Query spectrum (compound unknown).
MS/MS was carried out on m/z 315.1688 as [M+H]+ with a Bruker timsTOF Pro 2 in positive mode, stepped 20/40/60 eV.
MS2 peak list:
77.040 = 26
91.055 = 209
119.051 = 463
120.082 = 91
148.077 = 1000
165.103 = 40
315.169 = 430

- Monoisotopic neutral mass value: 314.1606
- Calculated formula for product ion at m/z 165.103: C9H13N2O+
- Formula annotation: C16H21F3N2O
- Assigned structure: N(C)C(=O)c1cccc(CNC2CCCC(C(F)(F)F)C2)c1
